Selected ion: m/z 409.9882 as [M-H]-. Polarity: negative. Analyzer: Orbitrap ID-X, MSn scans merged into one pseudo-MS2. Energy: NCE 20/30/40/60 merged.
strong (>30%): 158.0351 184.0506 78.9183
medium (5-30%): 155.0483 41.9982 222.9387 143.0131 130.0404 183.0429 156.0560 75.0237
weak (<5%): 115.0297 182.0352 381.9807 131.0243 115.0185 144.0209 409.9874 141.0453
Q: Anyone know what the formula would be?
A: C17H10BrN5O3
Q: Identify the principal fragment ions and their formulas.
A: 222.9387 C9H4BrO2-, 78.9183 Br-, 41.9982 CNO-
Q: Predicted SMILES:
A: O=C(Nc1ccc(-n2cnnn2)cc1)c1cc(=O)c2ccc(Br)cc2o1
